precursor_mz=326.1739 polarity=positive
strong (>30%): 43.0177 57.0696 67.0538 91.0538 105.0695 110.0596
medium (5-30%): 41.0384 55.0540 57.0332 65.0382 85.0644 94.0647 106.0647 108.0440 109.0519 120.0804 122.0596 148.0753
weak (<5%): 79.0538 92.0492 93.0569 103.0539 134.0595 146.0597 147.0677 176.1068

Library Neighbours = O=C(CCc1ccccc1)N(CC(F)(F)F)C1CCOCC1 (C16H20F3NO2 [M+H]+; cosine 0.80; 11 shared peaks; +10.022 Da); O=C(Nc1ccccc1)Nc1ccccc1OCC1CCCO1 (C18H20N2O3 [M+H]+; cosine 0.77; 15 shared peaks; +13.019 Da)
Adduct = [M+H]+
Neutral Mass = 325.1678
Formula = C20H23NO3
Fragments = 105.0695 C8H9+; 91.0538 C7H7+; 67.0538 C5H7+; 57.0696 C4H9+; 43.0177 C2H3O+
Diagnostic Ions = 91.0538 = benzyl/tropylium, 57.0696 = butyl cation
Rdbe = 10
Smiles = N(C(=O)CCc1ccccc1)c1ccc(OCC2CCCO2)cc1
Instrument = Orbitrap ID-X
Collision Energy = 60% (normalized)
